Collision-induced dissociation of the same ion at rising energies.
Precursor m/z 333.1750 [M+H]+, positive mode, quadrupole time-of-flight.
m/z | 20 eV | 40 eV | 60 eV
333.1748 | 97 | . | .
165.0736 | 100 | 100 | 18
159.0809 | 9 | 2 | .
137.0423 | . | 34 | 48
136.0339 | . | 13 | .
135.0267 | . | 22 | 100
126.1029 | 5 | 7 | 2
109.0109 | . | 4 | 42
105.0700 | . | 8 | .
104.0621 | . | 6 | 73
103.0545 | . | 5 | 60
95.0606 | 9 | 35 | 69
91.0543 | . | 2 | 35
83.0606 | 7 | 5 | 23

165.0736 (C10H13S+) dominates at low energy and 135.0267 (C8H7S+) at high energy.
Question: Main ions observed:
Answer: 165.0736 C10H13S+; 137.0423 C8H9S+; 136.0339 C8H8S+; 135.0267 C8H7S+; 109.0109 C6H5S+; 104.0621 C8H8+; 103.0545 C8H7+; 95.0606 C5H7N2+
Question: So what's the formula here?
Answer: C17H24N4OS
Question: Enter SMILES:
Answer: CCSc1ccc(C(C)NC(=O)N(C)Cc2cnn(C)c2)cc1
